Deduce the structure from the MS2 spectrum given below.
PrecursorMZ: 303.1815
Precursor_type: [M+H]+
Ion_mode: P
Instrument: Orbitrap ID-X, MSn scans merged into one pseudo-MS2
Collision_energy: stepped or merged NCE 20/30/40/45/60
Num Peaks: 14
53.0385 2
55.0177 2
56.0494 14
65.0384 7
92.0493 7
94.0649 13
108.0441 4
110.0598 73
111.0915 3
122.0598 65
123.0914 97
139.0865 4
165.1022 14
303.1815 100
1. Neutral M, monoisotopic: 302.1743
2. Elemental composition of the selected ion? C16H23N4O2+
3. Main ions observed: 165.1022 C9H13N2O+; 123.0914 C7H11N2+; 122.0598 C7H8NO+; 110.0598 C6H8NO+; 56.0494 C3H6N+
4. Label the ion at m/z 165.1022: C9H13N2O+
5. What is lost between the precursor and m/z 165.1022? C7H10N2O
6. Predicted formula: C16H22N4O2
7. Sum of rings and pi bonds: 8
8. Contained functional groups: amide, methoxy, pyridine, pyrazole
9. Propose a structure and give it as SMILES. COc1ncccc1CNC(=O)CCc1c(C)nn(C)c1C
10. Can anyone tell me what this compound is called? N-[(2-METHOXYPYRIDIN-3-YL)METHYL]-3-(1,3,5-TRIMETHYL-1H-PYRAZOL-4-YL)PROPANAMIDE
